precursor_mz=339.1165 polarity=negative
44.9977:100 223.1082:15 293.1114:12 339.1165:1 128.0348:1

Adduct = [M+HCOO]-
Formula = C12H17F3N2O3
Fragments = 293.1114 C12H16F3N2O3-, 223.1082 C11H15N2O3-
Groups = amide, lactam, morpholine, trifluoromethyl
Smiles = CC1(C)CN(C(=O)C2CCC(=O)N2)CC(C(F)(F)F)O1
Instrument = Orbitrap ID-X
Collision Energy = 15% (normalized)
